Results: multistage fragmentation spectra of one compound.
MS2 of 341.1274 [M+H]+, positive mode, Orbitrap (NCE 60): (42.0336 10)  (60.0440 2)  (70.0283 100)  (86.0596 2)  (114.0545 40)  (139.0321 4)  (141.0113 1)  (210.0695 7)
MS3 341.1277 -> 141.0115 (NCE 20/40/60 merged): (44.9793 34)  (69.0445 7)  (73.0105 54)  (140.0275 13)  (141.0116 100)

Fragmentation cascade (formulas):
C14H21N4O4S+ -(C9H16N2O3)-> C5H5N2OS+
FORMULA	C14H20N4O4S
SMILES	O=C(N1CCOCC1)N(C(=O)N1CCOCC1)c1ncc(C)s1
NAME	N-(5-methyl-1,3-thiazol-2-yl)-N-(morpholine-4-carbonyl)morpholine-4-carboxamide
